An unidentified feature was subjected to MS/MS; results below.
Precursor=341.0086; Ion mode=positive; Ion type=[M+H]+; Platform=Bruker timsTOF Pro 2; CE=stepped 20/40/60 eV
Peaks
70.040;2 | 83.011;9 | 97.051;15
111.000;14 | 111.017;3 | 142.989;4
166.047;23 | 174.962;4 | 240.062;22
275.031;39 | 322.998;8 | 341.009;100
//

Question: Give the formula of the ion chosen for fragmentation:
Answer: C10H9ClF3N4O2S+
Question: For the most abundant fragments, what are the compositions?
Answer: 322.998 C10H7ClF3N4OS+, 97.051 C3H5N4+, 83.011 C2H2F3+
Question: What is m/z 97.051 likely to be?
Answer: C3H5N4+
Question: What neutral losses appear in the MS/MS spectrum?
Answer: H2O (water) to 322.998
Question: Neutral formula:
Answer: C10H8ClF3N4O2S
Question: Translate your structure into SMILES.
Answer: O=S(=O)(Nc1ncn(CC(F)(F)F)n1)c1ccc(Cl)cc1
